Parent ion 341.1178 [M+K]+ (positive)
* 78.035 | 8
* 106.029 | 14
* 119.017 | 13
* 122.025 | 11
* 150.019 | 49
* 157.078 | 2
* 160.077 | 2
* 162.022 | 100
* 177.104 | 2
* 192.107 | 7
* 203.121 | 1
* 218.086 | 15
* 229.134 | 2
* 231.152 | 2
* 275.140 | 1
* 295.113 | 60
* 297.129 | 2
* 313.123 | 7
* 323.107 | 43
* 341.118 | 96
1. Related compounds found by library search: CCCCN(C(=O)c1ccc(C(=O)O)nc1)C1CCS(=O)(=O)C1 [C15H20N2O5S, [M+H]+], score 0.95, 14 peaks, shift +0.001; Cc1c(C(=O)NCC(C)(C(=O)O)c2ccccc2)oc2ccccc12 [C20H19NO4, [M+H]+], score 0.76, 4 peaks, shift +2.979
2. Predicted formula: C16H19FN4O
3. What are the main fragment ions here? 323.107 C16H17FKN4+, 162.022 C8H3FN2O+, 150.019 C5H7KN2O+, 122.025 C4H7KN2+, 119.017 C7H2FN+
4. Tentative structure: N(c1cnn(C)c1C)C1CCCN(c2ccccc2F)C1=O
5. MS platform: Bruker timsTOF Pro 2
6. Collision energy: stepped 20/40/60 eV
7. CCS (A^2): 182.2
